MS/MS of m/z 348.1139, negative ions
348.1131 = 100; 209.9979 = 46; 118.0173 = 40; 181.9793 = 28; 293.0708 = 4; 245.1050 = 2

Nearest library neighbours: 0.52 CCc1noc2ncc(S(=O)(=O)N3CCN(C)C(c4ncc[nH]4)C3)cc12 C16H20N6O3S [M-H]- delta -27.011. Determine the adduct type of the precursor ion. [M-H]-. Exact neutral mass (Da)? 349.1209. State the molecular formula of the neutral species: C15H19N5O3S. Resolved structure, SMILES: CCc1noc2ncc(S(=O)(=O)NCC(C)Cn3cccn3)cc12. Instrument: Bruker timsTOF Pro 2. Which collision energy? stepped 20/40/60 eV. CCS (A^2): 184.2.
